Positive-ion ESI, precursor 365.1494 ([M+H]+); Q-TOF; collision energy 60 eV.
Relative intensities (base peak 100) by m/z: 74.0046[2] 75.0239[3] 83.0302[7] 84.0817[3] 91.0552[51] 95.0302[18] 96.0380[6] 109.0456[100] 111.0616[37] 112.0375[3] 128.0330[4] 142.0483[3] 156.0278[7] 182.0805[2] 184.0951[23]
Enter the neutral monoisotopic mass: 364.1410. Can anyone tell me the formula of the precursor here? C16H21F4N2O3+. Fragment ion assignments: 184.0951 C7H13F3NO+, 156.0278 C4H5F3NO2+, 112.0375 C3H5F3N+, 96.0380 C3H6F2O+, 95.0302 C3H5F2O+. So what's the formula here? C16H20F4N2O3. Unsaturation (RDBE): 6. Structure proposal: CC1(C)CN(C(=O)NCc2ccc(CO)c(F)c2)CC(C(F)(F)F)O1.
